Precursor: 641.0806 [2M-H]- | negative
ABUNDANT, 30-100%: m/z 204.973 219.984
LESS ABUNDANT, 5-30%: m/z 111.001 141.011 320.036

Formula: C12H16ClNO5S
Fragments: 219.984 C7H7ClNO3S-, 204.973 C7H6ClO3S-, 111.001 C6H4Cl-
Rdbe: 5
Smiles: CCCC(NS(=O)(=O)c1ccc(OC)c(Cl)c1)C(=O)O
Name: 2-(3-chloro-4-methoxybenzenesulfonamido)pentanoic acid
Instrument: Bruker timsTOF Pro 2
Collision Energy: 60 eV
Ccs: 230.8
